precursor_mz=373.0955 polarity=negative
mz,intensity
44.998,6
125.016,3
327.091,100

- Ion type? [M+HCOO]-
- From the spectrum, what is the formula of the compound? C18H17ClN2O2
- double_bond_equivalents: 11
- Identify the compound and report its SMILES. O=C(Cc1ccc(Cl)cc1)NC1CC(=O)N(c2ccccc2)C1
- Putative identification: 2-(4-chlorophenyl)-N-(5-oxo-1-phenylpyrrolidin-3-yl)acetamide
- Instrument: Orbitrap ID-X
- Energy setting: NCE 15%
